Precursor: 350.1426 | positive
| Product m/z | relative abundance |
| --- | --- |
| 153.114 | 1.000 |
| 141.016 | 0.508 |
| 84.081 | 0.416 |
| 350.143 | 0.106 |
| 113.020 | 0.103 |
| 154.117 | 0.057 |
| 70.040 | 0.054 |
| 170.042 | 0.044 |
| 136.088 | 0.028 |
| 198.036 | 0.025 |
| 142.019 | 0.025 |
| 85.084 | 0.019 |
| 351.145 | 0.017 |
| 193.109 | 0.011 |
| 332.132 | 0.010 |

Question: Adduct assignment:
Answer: [M+H]+
Question: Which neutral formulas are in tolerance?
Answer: C16H17F2N5O2 (+0.8 ppm), C19H19N5S (-2.3 ppm), C9H24ClN5O7 (-3.2 ppm), C13H23F4NO3S (+5.3 ppm); 64 CHNOPSFCl formulas within 10 ppm
Question: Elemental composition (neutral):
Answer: C16H17F2N5O2
Question: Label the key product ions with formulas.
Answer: 170.042 C8H6F2NO+; 141.016 C7H3F2O+; 113.020 C6H3F2+; 84.081 C5H10N+; 70.040 C2H4N3+
Question: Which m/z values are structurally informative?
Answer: 84.081 = tetrahydropyridinium (piperidine type)
Question: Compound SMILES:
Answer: O=C(NCC(=O)N1CCCCC1c1nc[nH]n1)c1cc(F)cc(F)c1
Question: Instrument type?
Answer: Bruker timsTOF Pro 2
Question: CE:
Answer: stepped 20/40/60 eV
Question: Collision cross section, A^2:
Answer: 180.8
